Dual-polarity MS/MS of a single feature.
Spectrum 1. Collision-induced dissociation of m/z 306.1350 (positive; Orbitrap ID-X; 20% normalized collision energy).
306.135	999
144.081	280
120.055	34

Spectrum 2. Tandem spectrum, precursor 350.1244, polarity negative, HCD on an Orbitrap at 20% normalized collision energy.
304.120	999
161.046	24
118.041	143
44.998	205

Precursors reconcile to 305.1277 from 306.1350 as [M+H]+, 305.1262 from 350.1244 as [M+HCOO]-.
Which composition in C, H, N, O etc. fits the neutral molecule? C17H15N5O. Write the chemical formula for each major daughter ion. from the [M+HCOO]- precursor, 304.120 C17H14N5O-, 118.041 C6H4N3-. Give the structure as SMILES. O=C(NCCc1c[nH]c2ccccc12)c1ccc2nccn2n1.
